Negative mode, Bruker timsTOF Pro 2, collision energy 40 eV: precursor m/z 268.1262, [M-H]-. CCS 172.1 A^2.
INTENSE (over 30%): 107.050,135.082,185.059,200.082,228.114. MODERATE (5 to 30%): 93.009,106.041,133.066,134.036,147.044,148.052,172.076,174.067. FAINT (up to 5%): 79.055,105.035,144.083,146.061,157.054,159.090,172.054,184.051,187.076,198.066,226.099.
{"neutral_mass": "269.1340", "candidate_formulas": "C13H17F2N3O (-1.8 ppm), C9H24N3O2PS (+2.9 ppm), C12H22ClF2NO (-8.6 ppm), C11H19N5OS (+9.1 ppm); 15 CHNOPSFCl formulas within 10 ppm", "formula": "C13H17F2N3O", "fragments": "228.114 C13H14N3O-; 200.082 C11H10N3O-; 185.059 C10H7N3O-", "smiles": "Cc1[nH]nc(C(F)F)c1NC(=O)C1C2CCCCC21"}
